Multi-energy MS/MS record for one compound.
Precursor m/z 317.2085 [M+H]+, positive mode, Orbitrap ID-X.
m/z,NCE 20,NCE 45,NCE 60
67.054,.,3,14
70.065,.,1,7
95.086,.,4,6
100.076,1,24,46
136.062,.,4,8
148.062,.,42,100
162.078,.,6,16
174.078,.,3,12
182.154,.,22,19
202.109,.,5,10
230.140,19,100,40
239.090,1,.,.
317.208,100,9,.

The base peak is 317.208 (C16H25N6O+) when the collision energy is low and 148.062 (C6H6N5+) when it is high.
Q: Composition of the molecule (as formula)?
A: C16H24N6O
Q: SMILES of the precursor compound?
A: c1nc(N2CCC(CCN3CCOCC3)CC2)c2cn[nH]c2n1
